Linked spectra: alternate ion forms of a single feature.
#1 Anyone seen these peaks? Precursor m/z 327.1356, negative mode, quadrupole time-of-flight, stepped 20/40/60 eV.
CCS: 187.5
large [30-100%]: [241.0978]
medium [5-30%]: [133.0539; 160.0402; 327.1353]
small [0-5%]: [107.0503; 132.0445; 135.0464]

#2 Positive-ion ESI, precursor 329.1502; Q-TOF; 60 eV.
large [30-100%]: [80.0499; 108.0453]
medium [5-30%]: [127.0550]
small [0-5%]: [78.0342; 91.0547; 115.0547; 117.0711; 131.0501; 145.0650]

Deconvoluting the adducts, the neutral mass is 328.1429 from 327.1356 as [M-H]-; 328.1429 from 329.1502 as [M+H]+.
FORMULA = C18H20N2O4
FRAGMENTS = from the [M-H]- precursor, 241.0978 C14H13N2O2-, 160.0402 C9H6NO2-, 133.0539 C8H7NO-
SMILES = C1(C(=O)OC)CN(C(=O)c2cccn2C)CC1c1ccc(O)cc1
